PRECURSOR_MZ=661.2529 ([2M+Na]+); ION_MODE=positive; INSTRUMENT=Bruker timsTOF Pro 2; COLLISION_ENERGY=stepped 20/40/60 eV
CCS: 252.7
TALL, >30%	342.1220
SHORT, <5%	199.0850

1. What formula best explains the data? C19H17N3O2
2. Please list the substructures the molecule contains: amide, benzene ring, indole
3. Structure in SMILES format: NC(=O)C1c2ccccc2CCN1C(=O)c1cc2ccccc2[nH]1
